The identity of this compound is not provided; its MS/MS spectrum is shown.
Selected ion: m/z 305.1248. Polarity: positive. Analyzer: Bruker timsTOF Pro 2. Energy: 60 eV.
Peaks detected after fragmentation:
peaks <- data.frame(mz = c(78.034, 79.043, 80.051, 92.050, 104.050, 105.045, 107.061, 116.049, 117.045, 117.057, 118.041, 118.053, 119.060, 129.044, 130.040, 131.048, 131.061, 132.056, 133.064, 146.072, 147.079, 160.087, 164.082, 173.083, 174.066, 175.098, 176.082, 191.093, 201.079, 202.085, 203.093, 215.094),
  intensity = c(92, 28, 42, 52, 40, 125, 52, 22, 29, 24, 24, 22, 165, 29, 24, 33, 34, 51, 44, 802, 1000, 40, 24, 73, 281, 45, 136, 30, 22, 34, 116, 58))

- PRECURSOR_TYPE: [M+H]+
- Neutral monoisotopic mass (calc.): 304.1172
- Anyone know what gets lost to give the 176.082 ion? C5H7NO3
- Neutral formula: C14H16N4O4
- Inferred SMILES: C1(C(=O)O)OCCC1NC(=O)c1cnc2c(c1)c(C)nn2C
